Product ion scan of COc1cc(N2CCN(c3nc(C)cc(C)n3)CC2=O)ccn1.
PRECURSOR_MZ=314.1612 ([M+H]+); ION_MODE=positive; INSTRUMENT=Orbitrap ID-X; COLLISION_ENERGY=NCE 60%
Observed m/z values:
strong (>30%): 148.0626 124.0864 [C6H10N3+] 150.1021 [C8H12N3+]
medium (5-30%): 151.0861 [C8H11N2O+] 163.0863 [C9H11N2O+] 135.0436 125.0705 [C6H9N2O+] 137.0705 [C7H9N2O+] 136.0864 [C7H10N3+] 108.0440 [C6H6NO+] 149.0703 [C8H9N2O+] 123.0673 119.0599 [C7H7N2+] 82.0648 [C5H8N+] 162.1022 [C9H12N3+]
weak (<5%): 107.0600 [C6H7N2+] 138.1026 [C7H12N3+] 91.0538 80.0493 [C5H6N+] 120.0678 [C7H8N2+]
